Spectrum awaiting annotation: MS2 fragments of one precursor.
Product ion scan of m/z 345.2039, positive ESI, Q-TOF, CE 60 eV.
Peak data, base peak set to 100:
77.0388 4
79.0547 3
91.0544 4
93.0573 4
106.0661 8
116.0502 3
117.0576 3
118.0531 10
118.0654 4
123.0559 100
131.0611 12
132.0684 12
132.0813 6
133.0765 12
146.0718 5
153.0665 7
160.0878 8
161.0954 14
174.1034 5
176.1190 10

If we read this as [M+H]+, the neutral should be 345.2039 - 1.0073 = 344.1966 Da.
Only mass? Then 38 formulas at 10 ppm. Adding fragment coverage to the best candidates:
C17H24N6O2 +1.6 ppm, 100%
C14H25FN6O3 -1.7 ppm, 86%
C15H29N4O3P -3.2 ppm, 86%
C12H25ClN10 +4.1 ppm, 86%
Given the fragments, C17H24N6O2 is the most plausible formula (+1.6 ppm; RDBE 9).
Diagnostic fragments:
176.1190 C10H14N3+, loss of C7H11N3O2
160.0878 C9H10N3+, loss of C8H15N3O2
133.0765 C8H9N2+, loss of C9H16N4O2
132.0684 C8H8N2+, loss of C9H17N4O2
131.0611 C8H7N2+, loss of C9H18N4O2
123.0559 C6H7N2O+, loss of C11H18N4O
118.0531 C7H6N2+, loss of C10H19N4O2
Result: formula C17H24N6O2, SMILES COCc1nn(C)cc1C(=O)N1CCCC1c1ccc(N(C)C)nn1
